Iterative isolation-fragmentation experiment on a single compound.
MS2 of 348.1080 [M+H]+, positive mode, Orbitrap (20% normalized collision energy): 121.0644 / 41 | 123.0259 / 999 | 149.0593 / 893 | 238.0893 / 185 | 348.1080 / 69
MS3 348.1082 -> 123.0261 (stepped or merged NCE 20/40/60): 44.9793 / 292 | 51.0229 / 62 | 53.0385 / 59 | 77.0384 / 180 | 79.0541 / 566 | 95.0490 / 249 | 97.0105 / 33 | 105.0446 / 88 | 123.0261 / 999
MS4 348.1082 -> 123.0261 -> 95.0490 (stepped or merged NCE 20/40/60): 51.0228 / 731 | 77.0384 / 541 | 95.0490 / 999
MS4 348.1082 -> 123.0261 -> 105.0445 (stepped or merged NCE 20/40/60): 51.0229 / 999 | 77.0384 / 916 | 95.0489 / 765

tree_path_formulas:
C18H22NO2S2+ -(C11H15NO2S)-> C7H7S+
Formula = C18H21NO2S2
Smiles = CCOc1ccccc1C(=O)N1CCSC(c2cccs2)CC1
